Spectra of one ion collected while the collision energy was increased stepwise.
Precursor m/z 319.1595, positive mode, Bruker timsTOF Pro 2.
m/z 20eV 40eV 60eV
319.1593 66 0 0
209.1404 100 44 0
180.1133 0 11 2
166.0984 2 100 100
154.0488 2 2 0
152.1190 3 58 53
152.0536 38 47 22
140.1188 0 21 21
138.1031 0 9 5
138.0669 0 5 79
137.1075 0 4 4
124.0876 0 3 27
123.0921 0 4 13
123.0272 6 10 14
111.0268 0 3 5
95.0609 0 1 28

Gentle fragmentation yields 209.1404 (C10H17N4O+) as the main ion, while stronger fragmentation makes 166.0984 (C8H12N3O+) the main ion.
Question: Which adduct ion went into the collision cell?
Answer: [M+H]+
Question: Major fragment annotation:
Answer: 209.1404 C10H17N4O+; 180.1133 C9H14N3O+; 166.0984 C8H12N3O+; 152.1190 C8H14N3+; 152.0536 C8H10NS+; 140.1188 C7H14N3+; 138.0669 C6H8N3O+; 124.0876 C6H10N3+
Question: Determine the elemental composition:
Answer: C16H22N4OS
Question: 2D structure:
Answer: CCn1nc(C)c(NC(=O)CN2CCc3sccc3C2)c1C
